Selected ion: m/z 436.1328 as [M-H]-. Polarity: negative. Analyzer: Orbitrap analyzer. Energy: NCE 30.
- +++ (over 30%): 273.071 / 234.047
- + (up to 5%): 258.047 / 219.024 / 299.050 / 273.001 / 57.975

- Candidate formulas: C18H30Cl2N3O3P (-0.2 ppm), C15H33ClNO7PS (-0.7 ppm), C26H20ClN5 (-1.5 ppm), C23H23N3O4S (-1.9 ppm), C17H28ClF4NO3S (-3.2 ppm); 106 CHNOPSFCl formulas within 5 ppm
- What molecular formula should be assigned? C23H23N3O4S
- Sum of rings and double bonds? 14
- Chemical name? 2-[6-(3,4-DIMETHOXYPHENYL)IMIDAZO[2,1-B][1,3]THIAZOL-3-YL]-N-(2-ETHOXYPHENYL)ACETAMIDE
- Please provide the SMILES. CCOc1ccccc1NC(=O)Cc1csc2nc(-c3ccc(OC)c(OC)c3)cn12
